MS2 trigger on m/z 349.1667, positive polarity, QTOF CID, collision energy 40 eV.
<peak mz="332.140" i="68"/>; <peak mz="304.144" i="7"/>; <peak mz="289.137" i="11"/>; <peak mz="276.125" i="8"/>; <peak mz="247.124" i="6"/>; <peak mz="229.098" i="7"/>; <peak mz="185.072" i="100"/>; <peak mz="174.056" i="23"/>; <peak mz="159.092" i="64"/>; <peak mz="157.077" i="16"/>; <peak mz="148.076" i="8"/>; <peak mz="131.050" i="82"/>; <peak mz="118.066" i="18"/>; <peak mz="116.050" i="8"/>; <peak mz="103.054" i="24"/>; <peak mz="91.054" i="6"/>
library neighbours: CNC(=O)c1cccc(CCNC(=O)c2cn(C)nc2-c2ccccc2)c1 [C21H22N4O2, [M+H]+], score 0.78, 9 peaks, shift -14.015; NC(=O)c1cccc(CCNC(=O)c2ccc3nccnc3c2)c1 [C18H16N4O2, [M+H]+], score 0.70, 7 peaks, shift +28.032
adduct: [M+H]+
formula: C20H20N4O2
precursor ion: C20H21N4O2+
neutral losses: H3N (ammonia) to 332.140
smiles: c1(-n2c(C(=O)NCCc3cccc(C(N)=O)c3)cnc2C)ccccc1
